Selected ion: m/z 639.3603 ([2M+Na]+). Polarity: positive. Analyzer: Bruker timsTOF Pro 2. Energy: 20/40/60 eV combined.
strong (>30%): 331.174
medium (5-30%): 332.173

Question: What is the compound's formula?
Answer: C15H24N4O3
